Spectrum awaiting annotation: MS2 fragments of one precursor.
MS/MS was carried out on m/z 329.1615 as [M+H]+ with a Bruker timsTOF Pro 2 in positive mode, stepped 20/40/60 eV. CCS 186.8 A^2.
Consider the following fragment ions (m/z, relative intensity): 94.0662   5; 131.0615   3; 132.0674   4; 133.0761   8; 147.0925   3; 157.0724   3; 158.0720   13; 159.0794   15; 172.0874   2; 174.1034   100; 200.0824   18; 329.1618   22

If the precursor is [M+H]+, then M = 329.1615 - 1.0073 = 328.1542 Da.
Note: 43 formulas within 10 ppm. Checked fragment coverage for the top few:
C17H20N4O3 +2.1 ppm, 100%
C15H25N2O4P -3.0 ppm, 90%
C11H21N8O2P +5.2 ppm, 98%
C15H17FN8 -5.5 ppm, 98%
C10H17FN10O2 +6.8 ppm, 100%
Coverage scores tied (C17H20N4O3, C10H17FN10O2); formula set to C17H20N4O3 (+2.1 ppm, RDBE 10).
Interpretation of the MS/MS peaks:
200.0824 C11H10N3O+, loss of C6H11NO2
174.1034 C10H12N3+, loss of C7H9NO3
158.0720 C9H8N3+, loss of C8H13NO3
133.0761 C8H9N2+, loss of C9H12N2O3
131.0615 C8H7N2+, loss of C9H14N2O3
94.0662 C6H8N+, loss of C11H13N3O3
Candidate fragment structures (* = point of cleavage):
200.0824 *C(=O)c1cc(C)n(-c2cnccn2)c1C
174.1034 *c1cc(C)n(-c2cnccn2)c1C
94.0662 *c1cc(C)n(*)c1C
The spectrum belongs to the C17H20N4O3 compound COC(=O)C1CC(NC(=O)c2cc(C)n(-c3cnccn3)c2C)C1.
Stereochemistry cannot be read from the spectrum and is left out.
